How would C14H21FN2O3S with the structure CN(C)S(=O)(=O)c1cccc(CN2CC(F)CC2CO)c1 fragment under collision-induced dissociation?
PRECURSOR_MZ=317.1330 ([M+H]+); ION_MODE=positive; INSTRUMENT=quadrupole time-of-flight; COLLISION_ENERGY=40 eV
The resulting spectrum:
91.055:999 150.092:40 155.017:290 198.059:59
